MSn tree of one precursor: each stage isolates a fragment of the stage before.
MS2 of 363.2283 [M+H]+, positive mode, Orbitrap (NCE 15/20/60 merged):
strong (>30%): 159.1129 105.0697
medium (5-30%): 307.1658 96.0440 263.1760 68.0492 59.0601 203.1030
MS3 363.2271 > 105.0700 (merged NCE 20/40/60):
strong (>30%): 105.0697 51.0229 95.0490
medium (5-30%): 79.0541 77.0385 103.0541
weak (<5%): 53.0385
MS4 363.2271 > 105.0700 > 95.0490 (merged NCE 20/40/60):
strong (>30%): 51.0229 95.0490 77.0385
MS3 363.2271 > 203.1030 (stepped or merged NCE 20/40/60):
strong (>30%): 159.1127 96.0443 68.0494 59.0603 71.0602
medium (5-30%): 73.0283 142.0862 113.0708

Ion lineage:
C20H31N2O4+ -(C12H22N2O4)-> C8H9+
C20H31N2O4+ -(C12H16)-> C8H15N2O4+
formula	C20H30N2O4
smiles	CCOC(=O)C1CN(C(=O)OC(C)(C)C)CC1NC(C)c1ccccc1
